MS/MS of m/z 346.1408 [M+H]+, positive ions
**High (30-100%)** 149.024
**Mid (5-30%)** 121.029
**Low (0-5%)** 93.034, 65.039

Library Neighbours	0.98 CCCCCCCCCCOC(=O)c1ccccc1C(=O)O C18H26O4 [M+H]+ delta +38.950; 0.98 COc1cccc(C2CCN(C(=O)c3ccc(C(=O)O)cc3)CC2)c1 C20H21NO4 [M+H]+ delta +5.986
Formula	C17H19N3O5
Fragments	149.024 C8H5O3+, 121.029 C7H5O2+
Smiles	CC(C)c1nnc(C2COCCN2C(=O)c2cccc3c2OCO3)o1
Name	4-(1,3-dioxaindane-4-carbonyl)-3-[5-(propan-2-yl)-1,3,4-oxadiazol-2-yl]morpholine
Instrument	Bruker timsTOF Pro 2
Collision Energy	60 eV
Ccs	178.2
